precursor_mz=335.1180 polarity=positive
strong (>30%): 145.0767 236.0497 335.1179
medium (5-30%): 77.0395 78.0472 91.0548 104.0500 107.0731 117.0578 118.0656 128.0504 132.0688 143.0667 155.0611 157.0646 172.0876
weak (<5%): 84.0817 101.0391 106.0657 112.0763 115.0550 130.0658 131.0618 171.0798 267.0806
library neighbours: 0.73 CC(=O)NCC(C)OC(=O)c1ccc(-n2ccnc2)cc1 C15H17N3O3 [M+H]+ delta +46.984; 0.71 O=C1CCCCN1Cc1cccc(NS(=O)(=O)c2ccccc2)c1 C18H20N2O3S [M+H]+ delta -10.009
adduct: [M+H]+
neutral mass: 334.1100
formula: C15H18N4O3S
fragments: 236.0497 C10H10N3O2S+; 145.0767 C9H9N2+; 118.0656 C8H8N+
smiles: O=C1CCCCN1Cc1cccc(NS(=O)(=O)c2cn[nH]c2)c1
name: N-{3-[(2-oxopiperidin-1-yl)methyl]phenyl}-1H-pyrazole-4-sulfonamide
instrument: Bruker timsTOF Pro 2
collision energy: 20/40/60 eV combined
ccs: 174.6
